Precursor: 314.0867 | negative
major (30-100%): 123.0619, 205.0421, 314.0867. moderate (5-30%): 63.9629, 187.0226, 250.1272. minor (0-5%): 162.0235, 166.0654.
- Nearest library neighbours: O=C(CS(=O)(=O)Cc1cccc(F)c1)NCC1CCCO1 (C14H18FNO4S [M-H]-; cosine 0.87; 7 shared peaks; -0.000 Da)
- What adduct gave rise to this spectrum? [M-H]-
- State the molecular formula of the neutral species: C14H18FNO4S
- Label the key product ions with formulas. 205.0421 C7H11NO4S-; 63.9629 O2S-
- Structure, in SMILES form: O=C(CS(=O)(=O)Cc1ccc(F)cc1)NCC1CCCO1
- Instrument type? Bruker timsTOF Pro 2
- Collision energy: stepped 20/40/60 eV
- CCS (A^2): 170.5
